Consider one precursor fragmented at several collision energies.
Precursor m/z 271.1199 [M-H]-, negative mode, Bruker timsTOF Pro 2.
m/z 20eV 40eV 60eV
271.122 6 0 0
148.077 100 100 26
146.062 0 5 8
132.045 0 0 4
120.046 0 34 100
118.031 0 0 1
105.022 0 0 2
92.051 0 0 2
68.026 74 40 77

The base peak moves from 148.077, C9H10NO-, at the lowest energy to 120.046, C7H6NO-, at the highest.
Which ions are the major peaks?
148.077 C9H10NO-; 120.046 C7H6NO-; 68.026 C2H2N3-
MolecularFormula:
C14H16N4O2
Best-matching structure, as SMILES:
CC(C(=O)N1CCCc2cccc(O)c21)n1cncn1
